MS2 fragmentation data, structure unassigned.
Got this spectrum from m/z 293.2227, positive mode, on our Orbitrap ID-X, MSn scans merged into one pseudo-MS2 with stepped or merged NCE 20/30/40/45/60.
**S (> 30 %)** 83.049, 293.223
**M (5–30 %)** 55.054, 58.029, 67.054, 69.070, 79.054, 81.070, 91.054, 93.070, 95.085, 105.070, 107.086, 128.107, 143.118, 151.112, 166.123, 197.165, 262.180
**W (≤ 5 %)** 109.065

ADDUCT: [M+H]+
FORMULA: C17H28N2O2
SMILES: C1(C(=O)NC)CCCC1NC1C2CCOC2C12CCCC2
